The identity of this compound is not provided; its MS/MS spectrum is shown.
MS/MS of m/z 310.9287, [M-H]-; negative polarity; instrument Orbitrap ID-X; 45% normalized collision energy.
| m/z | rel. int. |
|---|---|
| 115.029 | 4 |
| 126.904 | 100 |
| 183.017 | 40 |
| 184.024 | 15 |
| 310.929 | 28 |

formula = C8H4F3IN2
smiles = n1[nH]c(I)c2ccc(C(F)(F)F)cc12
name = 3-Iodo-6-(trifluoromethyl)-1H-indazole
